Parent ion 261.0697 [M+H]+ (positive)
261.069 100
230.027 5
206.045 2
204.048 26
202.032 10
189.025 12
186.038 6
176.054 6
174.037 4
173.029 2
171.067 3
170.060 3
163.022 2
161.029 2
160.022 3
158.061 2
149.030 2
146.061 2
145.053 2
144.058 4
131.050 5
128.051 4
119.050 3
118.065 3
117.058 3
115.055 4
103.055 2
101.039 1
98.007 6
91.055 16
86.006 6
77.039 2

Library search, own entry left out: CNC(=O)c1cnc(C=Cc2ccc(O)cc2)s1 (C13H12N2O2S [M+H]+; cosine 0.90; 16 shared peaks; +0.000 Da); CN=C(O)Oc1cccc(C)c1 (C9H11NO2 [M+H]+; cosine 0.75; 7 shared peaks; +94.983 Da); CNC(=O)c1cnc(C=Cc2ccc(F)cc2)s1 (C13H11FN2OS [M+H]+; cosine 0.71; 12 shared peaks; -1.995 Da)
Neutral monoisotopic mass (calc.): 260.0619
Formulas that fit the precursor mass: C21H8 (-0.7 ppm), C13H12N2O2S (+1.8 ppm), C5H8F4N6O2 (-7.9 ppm), C8H18FO4PS (-8.9 ppm); 36 CHNOPSFCl formulas within 10 ppm
Which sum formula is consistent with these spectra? C13H12N2O2S
Telltale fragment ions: 91.055 = benzyl/tropylium; 77.039 = phenyl
Candidate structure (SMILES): CNC(=O)c1cnc(C=Cc2cccc(O)c2)s1
Instrument: Bruker timsTOF Pro 2
Which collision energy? 20/40/60 eV combined
CCS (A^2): 164.1
